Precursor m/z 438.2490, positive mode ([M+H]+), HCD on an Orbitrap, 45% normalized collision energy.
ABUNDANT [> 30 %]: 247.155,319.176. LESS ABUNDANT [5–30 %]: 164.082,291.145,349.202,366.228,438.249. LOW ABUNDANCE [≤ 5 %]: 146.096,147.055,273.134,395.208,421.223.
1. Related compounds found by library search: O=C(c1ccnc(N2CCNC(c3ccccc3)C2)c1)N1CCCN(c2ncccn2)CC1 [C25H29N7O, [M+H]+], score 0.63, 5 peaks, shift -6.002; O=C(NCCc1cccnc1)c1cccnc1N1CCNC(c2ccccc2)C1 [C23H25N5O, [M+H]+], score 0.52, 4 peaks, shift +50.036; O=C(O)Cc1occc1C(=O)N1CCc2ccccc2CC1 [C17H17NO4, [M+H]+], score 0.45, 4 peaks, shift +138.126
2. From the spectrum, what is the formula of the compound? C24H31N5O3
3. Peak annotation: 366.228 C21H28N5O+, 319.176 C16H23N4O3+, 291.145 C14H19N4O3+, 247.155 C13H19N4O+, 164.082 C8H10N3O+
4. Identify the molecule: ETHYL 4-[2-(3-PHENYLPIPERAZIN-1-YL)PYRIDINE-4-AMIDO]PIPERIDINE-1-CARBOXYLATE
5. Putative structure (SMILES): C1CNC(c2ccccc2)CN1c1cc(C(=O)NC2CCN(C(=O)OCC)CC2)ccn1
